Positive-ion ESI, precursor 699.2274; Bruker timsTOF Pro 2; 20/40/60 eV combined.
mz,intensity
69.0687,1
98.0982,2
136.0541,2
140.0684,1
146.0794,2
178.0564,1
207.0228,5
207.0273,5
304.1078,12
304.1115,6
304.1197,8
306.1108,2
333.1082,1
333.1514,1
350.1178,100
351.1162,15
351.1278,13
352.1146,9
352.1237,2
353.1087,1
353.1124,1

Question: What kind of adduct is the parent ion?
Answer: [2M+H]+
Question: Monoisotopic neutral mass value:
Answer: 349.1096
Question: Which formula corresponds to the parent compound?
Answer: C16H19N3O4S
Question: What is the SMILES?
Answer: CC1CCCN(S(=O)(=O)c2cnn(-c3ccccc3)c2)C1C(=O)O
